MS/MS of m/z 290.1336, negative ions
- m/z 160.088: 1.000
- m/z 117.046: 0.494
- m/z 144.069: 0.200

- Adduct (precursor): [M-H]-
- Neutral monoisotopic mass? 291.1405
- Best-fit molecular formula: C15H21N3OS
- Structure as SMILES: CC(NC(=O)CSC(C)(C)C)c1nc2ccccc2[nH]1
- Which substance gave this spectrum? N-[(1S)-1-(1H-1,3-benzodiazol-2-yl)ethyl]-2-(tert-butylsulfanyl)acetamide
- Instrument: Bruker timsTOF Pro 2
- Collision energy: 40 eV
- CCS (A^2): 181.8
